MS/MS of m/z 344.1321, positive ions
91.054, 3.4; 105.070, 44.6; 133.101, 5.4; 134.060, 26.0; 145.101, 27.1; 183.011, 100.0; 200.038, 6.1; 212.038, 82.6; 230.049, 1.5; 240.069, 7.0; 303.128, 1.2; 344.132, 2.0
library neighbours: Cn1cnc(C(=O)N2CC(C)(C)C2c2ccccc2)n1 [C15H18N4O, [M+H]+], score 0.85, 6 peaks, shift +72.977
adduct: [M+H]+
neutral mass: 343.1242
formula: C19H21NO3S
fragments: 212.038 C9H10NO3S+; 183.011 C8H7O3S+; 145.101 C11H13+
diagnostic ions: 91.054 = benzyl/tropylium
rdbe: 10
smiles: CC1(C)CN(C(=O)c2ccc(S(C)(=O)=O)cc2)C1c1ccccc1
instrument: Orbitrap ID-X
collision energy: 20% (normalized)
